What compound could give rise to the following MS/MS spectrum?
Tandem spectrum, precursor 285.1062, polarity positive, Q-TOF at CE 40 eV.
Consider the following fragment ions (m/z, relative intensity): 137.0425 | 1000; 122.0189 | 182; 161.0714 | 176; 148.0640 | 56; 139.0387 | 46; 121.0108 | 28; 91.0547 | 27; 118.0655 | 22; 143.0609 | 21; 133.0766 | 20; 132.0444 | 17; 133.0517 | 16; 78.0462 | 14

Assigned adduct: [M+H]+. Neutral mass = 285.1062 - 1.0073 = 284.0989 Da.
Note: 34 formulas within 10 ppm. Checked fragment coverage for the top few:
C13H17FN2O2S -1.9 ppm, 96%
C16H16N2OS +2.1 ppm, 96%
C7H17ClN6O4 -3.7 ppm, 79%
C9H13FN8S +7.5 ppm, 82%
C13H20N2OS2 -9.8 ppm, 95%
Coverage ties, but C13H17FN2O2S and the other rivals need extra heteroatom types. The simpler C16H16N2OS is right (+2.1 ppm; RDBE 10).
How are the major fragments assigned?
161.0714 C9H9N2O+, loss of C7H8S
148.0640 C8H8N2O+, loss of C8H9S
137.0425 C8H9S+, loss of C8H8N2O
122.0189 C7H6S+, loss of C9H11N2O
Our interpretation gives 6-({[4-(methylsulfanyl)phenyl]methyl}amino)-2,3-dihydro-1H-isoindol-1-one (C16H16N2OS): CSc1ccc(CNc2ccc3c(c2)C(=O)NC3)cc1
